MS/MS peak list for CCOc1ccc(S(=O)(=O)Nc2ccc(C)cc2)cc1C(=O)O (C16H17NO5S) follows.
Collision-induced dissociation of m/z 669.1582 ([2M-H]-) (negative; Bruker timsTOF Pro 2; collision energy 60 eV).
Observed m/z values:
Short, <5%	76.032, 108.022, 121.066, 182.097, 260.075, 290.086
Medium, 5-30%	93.034, 105.058, 106.066, 121.029, 155.988, 168.996, 169.020, 170.028, 185.028
Tall, >30%	139.993, 141.001, 246.060, 262.054
Ion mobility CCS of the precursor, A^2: 242.3
